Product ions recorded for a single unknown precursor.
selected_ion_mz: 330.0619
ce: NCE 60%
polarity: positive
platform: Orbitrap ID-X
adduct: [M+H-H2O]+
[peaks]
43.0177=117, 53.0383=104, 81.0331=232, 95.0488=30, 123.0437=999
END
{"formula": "C17H17NO3S2", "smiles": "Cc1cc(C(=O)NCC(O)c2ccc(-c3cccs3)s2)c(C)o1"}
